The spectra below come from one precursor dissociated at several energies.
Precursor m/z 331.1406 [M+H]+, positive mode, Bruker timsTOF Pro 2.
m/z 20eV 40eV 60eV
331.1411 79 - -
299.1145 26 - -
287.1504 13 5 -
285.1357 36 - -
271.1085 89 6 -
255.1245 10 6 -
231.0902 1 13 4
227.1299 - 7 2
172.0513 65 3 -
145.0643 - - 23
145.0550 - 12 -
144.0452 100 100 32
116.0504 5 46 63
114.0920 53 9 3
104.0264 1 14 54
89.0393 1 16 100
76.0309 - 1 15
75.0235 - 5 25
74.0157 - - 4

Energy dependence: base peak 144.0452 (C9H6NO+) at low CE -> 89.0393 (C7H5+) at high CE.
Suggest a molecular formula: C16H18N4O4
Compound: 2-(methoxymethyl)-1-[4-(1H-1,2,3-triazol-1-yl)benzoyl]pyrrolidine-2-carboxylic acid
Best-matching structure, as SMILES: OC(=O)C1(COC)CCCN1C(=O)c1ccc(-n2ccnn2)cc1
